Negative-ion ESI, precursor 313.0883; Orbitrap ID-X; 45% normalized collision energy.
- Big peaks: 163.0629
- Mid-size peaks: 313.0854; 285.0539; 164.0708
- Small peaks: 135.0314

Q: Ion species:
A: [M-H]-
Q: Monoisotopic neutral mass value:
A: 314.0950
Q: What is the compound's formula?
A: C14H14N6OS
Q: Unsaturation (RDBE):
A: 11
Q: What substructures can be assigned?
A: aniline nitrogen, benzene ring, morpholine, thiazole
Q: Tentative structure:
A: c1cc(-c2csc(N3CCOCC3)n2)cc(-n2cnnn2)c1
